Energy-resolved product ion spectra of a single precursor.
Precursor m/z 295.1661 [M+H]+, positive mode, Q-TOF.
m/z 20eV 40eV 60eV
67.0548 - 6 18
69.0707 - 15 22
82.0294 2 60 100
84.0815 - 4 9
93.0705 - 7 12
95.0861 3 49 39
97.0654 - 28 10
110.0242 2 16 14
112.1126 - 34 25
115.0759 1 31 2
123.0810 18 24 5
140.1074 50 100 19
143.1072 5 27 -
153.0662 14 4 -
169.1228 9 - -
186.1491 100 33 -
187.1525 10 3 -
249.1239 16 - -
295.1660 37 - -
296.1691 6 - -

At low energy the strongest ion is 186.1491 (C10H20NO2+), but at high energy 82.0294 (C4H4NO+) outgrows it.
Question: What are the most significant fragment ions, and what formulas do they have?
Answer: 249.1239 C13H17N2O3+; 186.1491 C10H20NO2+; 153.0662 C7H9N2O2+; 143.1072 C8H15O2+; 140.1074 C8H14NO+; 123.0810 C8H11O+; 115.0759 C6H11O2+; 112.1126 C7H14N+
Question: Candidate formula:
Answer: C15H22N2O4
Question: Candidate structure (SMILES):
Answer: CCOC(=O)C1CCC(C)N(C(=O)Cc2ccon2)C1C
